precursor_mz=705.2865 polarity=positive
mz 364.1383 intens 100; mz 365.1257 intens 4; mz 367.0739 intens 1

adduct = [2M+Na]+
formula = C17H19N5O3
fragments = 364.1383 C17H19N5NaO3+
rdbe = 11
instrument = Bruker timsTOF Pro 2
collision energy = 20 eV
ccs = 241.6
